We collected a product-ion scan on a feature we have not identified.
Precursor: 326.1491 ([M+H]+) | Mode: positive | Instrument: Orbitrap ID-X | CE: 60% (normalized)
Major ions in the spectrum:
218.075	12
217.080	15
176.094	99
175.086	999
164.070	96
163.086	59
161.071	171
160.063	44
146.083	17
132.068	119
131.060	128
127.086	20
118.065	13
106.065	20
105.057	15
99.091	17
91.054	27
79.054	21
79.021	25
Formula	C18H19N3O3
Smiles	Cc1ccc(C(=O)O)cc1NCc1ccc2c(c1)n(C)c(=O)n2C
